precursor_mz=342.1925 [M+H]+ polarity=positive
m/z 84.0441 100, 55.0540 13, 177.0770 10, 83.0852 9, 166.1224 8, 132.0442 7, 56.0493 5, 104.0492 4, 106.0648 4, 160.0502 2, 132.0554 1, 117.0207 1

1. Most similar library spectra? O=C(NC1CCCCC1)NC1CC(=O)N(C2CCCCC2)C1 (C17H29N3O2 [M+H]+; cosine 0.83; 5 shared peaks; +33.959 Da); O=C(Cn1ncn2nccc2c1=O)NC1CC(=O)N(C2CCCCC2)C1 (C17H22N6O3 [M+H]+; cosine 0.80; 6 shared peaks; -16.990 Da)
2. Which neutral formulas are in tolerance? C18H23N5O2 (+0.1 ppm), C15H27ClF3N3 (+1.9 ppm), C13H24ClN9 (+2.6 ppm), C13H23F4N5O (+4.0 ppm), C17H27NO6 (+4.1 ppm); 16 CHNOPSFCl formulas within 5 ppm
3. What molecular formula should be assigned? C18H23N5O2
4. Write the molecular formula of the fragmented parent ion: C18H24N5O2+
5. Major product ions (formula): 177.0770 C8H9N4O+; 166.1224 C10H16NO+; 106.0648 C7H8N+; 104.0492 C7H6N+; 84.0441 C4H6NO+; 83.0852 C6H11+; 56.0493 C3H6N+; 55.0540 C4H7+
6. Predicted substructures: amide, lactam, benzene ring
7. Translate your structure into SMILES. Cn1nnc2cc(C(=O)NC3CC(=O)N(C4CCCCC4)C3)ccc21
8. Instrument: Orbitrap ID-X
9. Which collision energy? NCE 60%
